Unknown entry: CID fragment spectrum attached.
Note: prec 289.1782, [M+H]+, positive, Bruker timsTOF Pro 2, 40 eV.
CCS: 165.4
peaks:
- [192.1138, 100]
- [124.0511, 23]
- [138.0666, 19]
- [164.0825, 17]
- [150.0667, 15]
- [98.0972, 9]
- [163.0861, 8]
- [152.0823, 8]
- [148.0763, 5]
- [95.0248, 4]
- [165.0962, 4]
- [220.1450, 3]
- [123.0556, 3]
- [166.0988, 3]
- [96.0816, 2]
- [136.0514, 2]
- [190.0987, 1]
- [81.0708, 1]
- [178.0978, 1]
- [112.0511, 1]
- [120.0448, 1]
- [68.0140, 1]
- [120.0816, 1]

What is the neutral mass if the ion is [M+H]+? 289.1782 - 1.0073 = 288.1709 Da.
15 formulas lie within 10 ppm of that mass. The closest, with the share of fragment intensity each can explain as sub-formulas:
C11H21FN6O2 -0.3 ppm, 89%
C14H20N6O +3.7 ppm, 98%
C18H24O3 -5.6 ppm, 83%
The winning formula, C14H20N6O, shows a +3.7 ppm deviation and RDBE 8.
Candidate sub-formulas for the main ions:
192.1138 C10H14N3O+, loss of C4H7N3
164.0825 C8H10N3O+, loss of C6H11N3
163.0861 C9H11N2O+, loss of C5H10N4
152.0823 C7H10N3O+, loss of C7H11N3
150.0667 C7H8N3O+, loss of C7H13N3
138.0666 C6H8N3O+, loss of C8H13N3
124.0511 C5H6N3O+, loss of C9H15N3
98.0972 C6H12N+, loss of C8H9N5O
95.0248 C4H3N2O+, loss of C10H18N4
Note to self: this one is CCOc1cc(N2CCC(Cn3ccnn3)CC2)ncn1, C14H20N6O.
